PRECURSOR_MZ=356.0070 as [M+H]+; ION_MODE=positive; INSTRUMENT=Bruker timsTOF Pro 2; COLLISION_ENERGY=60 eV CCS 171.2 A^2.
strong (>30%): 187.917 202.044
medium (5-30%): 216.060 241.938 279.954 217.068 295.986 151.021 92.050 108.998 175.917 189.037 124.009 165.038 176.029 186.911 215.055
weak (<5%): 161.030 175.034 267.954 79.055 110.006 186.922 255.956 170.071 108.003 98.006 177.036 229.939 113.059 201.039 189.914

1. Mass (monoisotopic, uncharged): 354.9990
2. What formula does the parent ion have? C13H15BrN3O2S+
3. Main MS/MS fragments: 295.986 C11H11BrN3S+, 279.954 C10H7BrN3S+, 241.938 C7H5BrN3S+, 216.060 C11H10N3S+, 202.044 C10H8N3S+
4. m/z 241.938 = C7H5BrN3S+
5. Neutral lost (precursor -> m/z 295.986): C2H4O2
6. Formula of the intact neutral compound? C13H14BrN3O2S
7. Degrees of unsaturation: 8
8. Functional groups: ester; methoxy; thiophene; aryl bromide
9. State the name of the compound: methyl 3-(5-bromothiophen-2-yl)-5H,6H,7H,8H,9H-[1,2,4]triazolo[4,3-a]azepine-7-carboxylate
10. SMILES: COC(=O)C1CCc2nnc(-c3ccc(Br)s3)n2CC1
